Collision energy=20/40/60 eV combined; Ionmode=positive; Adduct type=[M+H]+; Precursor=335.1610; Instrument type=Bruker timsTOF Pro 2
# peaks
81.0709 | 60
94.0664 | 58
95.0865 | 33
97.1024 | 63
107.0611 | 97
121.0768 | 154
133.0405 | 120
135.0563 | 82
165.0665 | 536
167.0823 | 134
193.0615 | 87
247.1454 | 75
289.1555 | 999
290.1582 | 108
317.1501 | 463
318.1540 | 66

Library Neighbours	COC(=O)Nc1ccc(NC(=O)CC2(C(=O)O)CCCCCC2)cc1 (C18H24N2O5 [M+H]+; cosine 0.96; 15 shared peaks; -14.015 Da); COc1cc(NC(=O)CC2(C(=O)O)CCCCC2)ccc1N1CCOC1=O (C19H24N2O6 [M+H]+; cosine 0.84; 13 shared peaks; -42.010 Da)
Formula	C17H22N2O5
Fragments	317.1501 C17H21N2O4+, 289.1555 C16H21N2O3+, 167.0823 C8H11N2O2+, 165.0665 C8H9N2O2+, 121.0768 C7H9N2+
Smiles	COC(=O)Nc1ccc(NC(=O)CC2(C(=O)O)CCCCC2)cc1
Name	1-[({4-[(methoxycarbonyl)amino]phenyl}carbamoyl)methyl]cyclohexane-1-carboxylic acid
